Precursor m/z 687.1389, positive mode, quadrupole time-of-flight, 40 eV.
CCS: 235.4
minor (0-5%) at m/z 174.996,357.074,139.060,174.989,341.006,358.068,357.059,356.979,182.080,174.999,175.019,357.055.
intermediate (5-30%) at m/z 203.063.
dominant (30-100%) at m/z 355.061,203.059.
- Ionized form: [2M+Na]+
- Best-fit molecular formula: C15H13FN4O2S
- Tentative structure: CC(=O)Nc1ccc(F)c(NCc2noc(-c3ccsc3)n2)c1
